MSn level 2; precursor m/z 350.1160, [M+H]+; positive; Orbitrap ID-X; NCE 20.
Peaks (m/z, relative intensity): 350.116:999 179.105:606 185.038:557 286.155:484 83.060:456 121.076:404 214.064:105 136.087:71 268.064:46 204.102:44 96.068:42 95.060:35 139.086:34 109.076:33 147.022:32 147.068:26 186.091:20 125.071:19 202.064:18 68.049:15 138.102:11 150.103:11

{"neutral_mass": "349.1096", "precursor_ion": "C16H20N3O4S+", "fragments": "268.064 C12H14NO4S+; 214.064 C8H12N3O2S+; 204.102 C12H14NO2+; 185.038 C7H9N2O2S+; 147.022 C4H7N2O2S+; 83.060 C4H7N2+", "formula": "C16H19N3O4S", "groups": "amide; sulfone; benzene ring; imidazole", "smiles": "Cc1ccccc1OCC(=O)N1CC(S(=O)(=O)c2nccn2C)C1"}
